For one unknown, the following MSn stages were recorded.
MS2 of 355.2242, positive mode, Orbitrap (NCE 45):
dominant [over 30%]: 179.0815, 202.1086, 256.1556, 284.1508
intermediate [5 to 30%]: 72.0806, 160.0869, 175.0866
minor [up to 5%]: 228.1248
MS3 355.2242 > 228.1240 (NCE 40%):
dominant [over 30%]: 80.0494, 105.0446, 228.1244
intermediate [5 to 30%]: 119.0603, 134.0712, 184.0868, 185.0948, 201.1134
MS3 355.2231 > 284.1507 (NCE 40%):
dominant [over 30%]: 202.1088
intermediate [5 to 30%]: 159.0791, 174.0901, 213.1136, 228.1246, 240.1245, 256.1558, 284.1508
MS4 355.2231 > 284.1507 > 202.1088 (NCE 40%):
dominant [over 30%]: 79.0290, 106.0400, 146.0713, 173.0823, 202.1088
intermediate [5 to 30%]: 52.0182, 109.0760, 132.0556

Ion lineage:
C19H27N6O+ -(C7H13NO)-> C12H14N5+
C19H27N6O+ -(C4H9N)-> C15H18N5O+ -(C5H6O)-> C10H12N5+
Adduct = [M+H]+
Formula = C19H26N6O
Smiles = Cc1cc(C)n(-c2cncc(N3CCC(C(=O)N4CCCC4)CC3)n2)n1
